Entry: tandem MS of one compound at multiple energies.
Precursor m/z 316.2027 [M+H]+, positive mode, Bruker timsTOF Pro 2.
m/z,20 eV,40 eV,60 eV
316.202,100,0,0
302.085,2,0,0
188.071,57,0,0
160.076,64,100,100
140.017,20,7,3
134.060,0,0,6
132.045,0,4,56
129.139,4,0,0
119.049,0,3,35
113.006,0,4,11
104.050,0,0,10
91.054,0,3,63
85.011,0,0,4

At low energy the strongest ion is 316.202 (C18H26N3O2+), but at high energy 160.076 (C10H10NO+) outgrows it.
FORMULA: C18H25N3O2
SMILES: CNCC1CCCN(C(=O)C(C)N2Cc3ccccc3C2=O)C1
NAME: 2-[(2R)-1-{3-[(methylamino)methyl]piperidin-1-yl}-1-oxopropan-2-yl]-2,3-dihydro-1H-isoindol-1-one
